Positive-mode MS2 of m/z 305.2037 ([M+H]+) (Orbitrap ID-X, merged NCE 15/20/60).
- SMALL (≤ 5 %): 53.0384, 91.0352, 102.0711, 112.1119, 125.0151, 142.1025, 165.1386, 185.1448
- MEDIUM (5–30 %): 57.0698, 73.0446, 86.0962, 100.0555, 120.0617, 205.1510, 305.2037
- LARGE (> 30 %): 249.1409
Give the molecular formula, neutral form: C15H26F2N2O2
Candidate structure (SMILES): CC(C)(C)OC(=O)N1CCC(N2CCCCC2)C(F)(F)C1
